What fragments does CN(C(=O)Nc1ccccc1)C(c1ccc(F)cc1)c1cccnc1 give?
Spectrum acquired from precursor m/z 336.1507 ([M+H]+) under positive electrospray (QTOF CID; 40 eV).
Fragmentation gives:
intense [30-100%]: [188.0873 [C12H11FN+] / 187.0796 [C12H10FN+] / 186.0721 [C12H9FN+] / 138.0719 [C8H9FN+] / 80.0499 [C5H6N+]]
moderate [5-30%]: [217.1142 [C13H14FN2+] / 202.0909 [C12H11FN2+] / 136.0563 [C8H7FN+]]
Ion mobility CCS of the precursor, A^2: 186.4
